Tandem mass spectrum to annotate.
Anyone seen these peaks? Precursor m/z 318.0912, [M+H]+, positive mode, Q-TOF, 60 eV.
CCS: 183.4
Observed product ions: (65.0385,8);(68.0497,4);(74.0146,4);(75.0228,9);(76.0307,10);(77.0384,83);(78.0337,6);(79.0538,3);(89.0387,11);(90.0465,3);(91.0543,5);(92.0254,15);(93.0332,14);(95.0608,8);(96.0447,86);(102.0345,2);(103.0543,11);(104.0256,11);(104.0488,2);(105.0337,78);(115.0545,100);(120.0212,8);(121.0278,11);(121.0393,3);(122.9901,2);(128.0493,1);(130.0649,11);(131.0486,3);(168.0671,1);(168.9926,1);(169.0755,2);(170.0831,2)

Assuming [M+H]+, what neutral mass results? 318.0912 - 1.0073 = 317.0839 Da.
Elemental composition C15H15N3O3S (+1.6 ppm, RDBE 10), picked from 59 formulas within 10 ppm.
Explaining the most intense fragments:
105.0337 C7H5O+, loss of C8H11N3O2S; benzoyl
95.0608 C5H7N2+, loss of C10H9NO3S
89.0387 C7H5+, loss of C8H11N3O3S
78.0337 C5H4N+, loss of C10H12N2O3S
77.0384 C6H5+, loss of C9H11N3O3S; phenyl
76.0307 C6H4+, loss of C9H12N3O3S
75.0228 C6H3+, loss of C9H13N3O3S
74.0146 C6H2+, loss of C9H14N3O3S
Give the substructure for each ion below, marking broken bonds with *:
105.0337 *C(=O)c1cccc(*)c1
95.0608 *Nc1ccncc1
78.0337 *c1ccncc1
77.0384 *c1cccc(*)c1
Assigned: 3-[(prop-2-en-1-yl)sulfamoyl]-N-(pyridin-4-yl)benzamide / C15H15N3O3S / N(C(=O)c1cccc(S(=O)(=O)NCC=C)c1)c1ccncc1
